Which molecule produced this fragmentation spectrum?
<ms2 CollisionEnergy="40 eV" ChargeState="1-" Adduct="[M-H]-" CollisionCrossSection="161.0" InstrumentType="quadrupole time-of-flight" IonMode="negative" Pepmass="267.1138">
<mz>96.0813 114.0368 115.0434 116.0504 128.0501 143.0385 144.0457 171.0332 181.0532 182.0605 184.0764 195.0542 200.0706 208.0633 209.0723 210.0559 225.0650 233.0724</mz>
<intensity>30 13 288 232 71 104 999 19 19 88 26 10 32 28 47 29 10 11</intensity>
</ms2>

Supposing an [M-H]- ion, M works out to 267.1138 + 1.0073 = 268.1211 Da.
Mass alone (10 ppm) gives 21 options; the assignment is C16H16N2O2, error -0.4 ppm, RDBE 10.
Working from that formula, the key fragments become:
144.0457 C9H6NO-, loss of C7H9NO
143.0385 C9H5NO-, loss of C7H10NO
128.0501 C9H6N-, loss of C7H9NO2
116.0504 C8H6N-, loss of C8H9NO2
115.0434 C8H5N-, loss of C8H10NO2
Candidate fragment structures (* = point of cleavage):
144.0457 *c1c(O)cnc2ccccc12
143.0385 *c1c(O)cnc2ccccc12
128.0501 *c1cnc2ccccc2c1*
Hence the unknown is C=CCN(CC=C)C(=O)c1c(O)cnc2ccccc12, corresponding to C16H16N2O2.
